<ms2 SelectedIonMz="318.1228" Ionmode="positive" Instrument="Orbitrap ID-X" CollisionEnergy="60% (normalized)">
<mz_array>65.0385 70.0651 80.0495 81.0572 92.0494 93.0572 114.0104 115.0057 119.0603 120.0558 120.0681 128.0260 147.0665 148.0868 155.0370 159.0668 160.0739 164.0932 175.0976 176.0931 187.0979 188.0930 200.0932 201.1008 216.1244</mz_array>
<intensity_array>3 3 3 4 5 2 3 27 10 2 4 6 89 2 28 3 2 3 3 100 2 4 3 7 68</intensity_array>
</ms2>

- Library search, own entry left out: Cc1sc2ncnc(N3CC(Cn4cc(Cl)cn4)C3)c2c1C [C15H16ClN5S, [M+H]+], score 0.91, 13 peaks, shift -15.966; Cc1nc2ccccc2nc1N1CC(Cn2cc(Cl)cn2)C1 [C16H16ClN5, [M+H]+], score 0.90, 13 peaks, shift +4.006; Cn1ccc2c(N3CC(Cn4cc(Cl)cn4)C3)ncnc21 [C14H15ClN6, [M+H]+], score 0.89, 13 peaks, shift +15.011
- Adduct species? [M+H]+
- Neutral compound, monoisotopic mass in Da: 317.1156
- Possible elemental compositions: C14H16ClN7 (-0.2 ppm), C9H13F2N9O2 (-1.6 ppm), C11H16F5N3O2 (-2.3 ppm); 27 CHNOPSFCl formulas within 5 ppm
- Molecular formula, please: C14H16ClN7
- What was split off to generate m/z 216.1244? C3H3ClN2
- Proposed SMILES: Cc1nc(N2CC(Cn3cc(Cl)cn3)C2)c2cnn(C)c2n1
